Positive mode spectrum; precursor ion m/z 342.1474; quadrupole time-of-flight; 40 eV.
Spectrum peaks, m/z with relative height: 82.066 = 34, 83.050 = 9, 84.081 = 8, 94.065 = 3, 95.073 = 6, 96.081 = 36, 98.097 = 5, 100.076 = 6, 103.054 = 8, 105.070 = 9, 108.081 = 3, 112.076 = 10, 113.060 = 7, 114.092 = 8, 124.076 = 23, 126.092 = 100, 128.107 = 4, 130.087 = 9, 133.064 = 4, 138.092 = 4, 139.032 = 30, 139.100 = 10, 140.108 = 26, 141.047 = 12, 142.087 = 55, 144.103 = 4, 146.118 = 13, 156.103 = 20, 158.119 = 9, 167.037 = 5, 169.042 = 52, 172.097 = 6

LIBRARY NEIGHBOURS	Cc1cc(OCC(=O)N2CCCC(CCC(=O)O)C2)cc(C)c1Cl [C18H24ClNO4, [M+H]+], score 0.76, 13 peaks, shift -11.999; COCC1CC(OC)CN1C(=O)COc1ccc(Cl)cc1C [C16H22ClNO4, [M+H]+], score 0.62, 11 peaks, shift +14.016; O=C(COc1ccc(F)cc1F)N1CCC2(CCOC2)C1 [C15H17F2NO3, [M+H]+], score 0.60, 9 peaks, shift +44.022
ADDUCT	[M+H]+
FORMULA	C17H24ClNO4
RDBE	6
NAME	2-(4-chloro-3,5-dimethylphenoxy)-1-[3-(hydroxymethyl)-3-(methoxymethyl)pyrrolidin-1-yl]ethan-1-one
SMILES	COCC1(CO)CCN(C(=O)COc2cc(C)c(Cl)c(C)c2)C1
